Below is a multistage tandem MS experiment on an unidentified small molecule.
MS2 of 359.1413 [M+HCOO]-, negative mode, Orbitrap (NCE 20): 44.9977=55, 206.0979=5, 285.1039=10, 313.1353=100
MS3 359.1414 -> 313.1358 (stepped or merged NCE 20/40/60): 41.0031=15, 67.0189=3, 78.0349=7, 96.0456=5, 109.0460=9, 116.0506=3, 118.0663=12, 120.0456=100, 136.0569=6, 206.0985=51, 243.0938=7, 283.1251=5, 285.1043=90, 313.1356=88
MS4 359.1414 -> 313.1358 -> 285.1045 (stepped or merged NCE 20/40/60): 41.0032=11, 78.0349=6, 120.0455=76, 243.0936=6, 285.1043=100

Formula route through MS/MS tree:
C19H20FN2O4- -(CH2O2)-> C18H18FN2O2- -(C2H4)-> C16H14FN2O2-
- State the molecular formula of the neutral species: C18H19FN2O2
- Annotation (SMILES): Cc1ccc(CNC(=O)C2CCOC2c2ccncc2)cc1F
